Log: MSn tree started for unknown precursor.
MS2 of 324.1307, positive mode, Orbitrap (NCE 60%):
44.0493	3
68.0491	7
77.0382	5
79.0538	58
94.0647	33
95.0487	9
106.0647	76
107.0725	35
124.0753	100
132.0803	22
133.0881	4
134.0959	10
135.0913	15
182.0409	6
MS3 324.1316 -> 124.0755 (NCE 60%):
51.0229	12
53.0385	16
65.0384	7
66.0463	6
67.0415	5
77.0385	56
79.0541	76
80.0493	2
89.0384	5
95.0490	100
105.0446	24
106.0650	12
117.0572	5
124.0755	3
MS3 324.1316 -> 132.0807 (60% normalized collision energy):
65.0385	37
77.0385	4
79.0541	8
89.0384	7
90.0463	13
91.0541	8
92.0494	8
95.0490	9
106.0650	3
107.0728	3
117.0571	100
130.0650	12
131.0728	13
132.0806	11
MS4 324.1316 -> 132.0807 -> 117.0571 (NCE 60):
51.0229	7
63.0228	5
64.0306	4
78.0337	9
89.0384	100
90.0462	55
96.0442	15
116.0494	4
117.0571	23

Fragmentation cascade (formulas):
C16H17F3N3O+ -(C7H7F3N2O)-> C9H10N+ -(CH3)-> C8H7N+
Adduct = [M+H]+
Formula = C16H16F3N3O
Smiles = Cc1cccc(CN2CC(Oc3ccnc(C(F)(F)F)c3)C2)n1
